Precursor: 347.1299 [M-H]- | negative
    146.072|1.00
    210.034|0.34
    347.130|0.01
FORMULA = C15H20N6O2S
SMILES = c1nc2c(cc1S(=O)(=O)Nc1cc(CCCC)n[nH]1)c(C)nn2C
INSTRUMENT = Bruker timsTOF Pro 2
COLLISION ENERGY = 40 eV
CCS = 185.6
